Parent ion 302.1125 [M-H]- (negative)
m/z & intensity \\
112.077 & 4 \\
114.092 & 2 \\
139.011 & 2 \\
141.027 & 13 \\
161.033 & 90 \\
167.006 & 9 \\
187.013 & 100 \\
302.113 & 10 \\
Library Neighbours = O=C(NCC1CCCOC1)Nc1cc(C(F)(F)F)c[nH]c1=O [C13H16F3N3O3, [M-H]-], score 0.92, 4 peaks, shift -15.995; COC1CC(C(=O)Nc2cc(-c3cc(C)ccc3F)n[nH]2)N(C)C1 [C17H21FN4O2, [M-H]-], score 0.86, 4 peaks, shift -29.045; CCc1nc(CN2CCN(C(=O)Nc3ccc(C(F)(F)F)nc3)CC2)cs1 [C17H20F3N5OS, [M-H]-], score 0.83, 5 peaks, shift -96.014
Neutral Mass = 303.1195
Formula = C13H16F3N3O2
Rdbe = 6
Groups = alcohol, urea, pyridine, trifluoromethyl
Smiles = O=C(Nc1ccc(C(F)(F)F)nc1)N1CCCC(O)CC1
Instrument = Bruker timsTOF Pro 2
Collision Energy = 40 eV
Ccs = 166.4
